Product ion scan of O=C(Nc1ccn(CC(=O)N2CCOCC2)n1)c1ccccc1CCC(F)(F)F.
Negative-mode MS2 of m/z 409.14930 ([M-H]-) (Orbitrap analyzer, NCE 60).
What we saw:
mz,intensity
65.01398,18
92.02470,12
133.04530,21
156.04483,100
176.05106,45
220.05093,85
221.05879,37
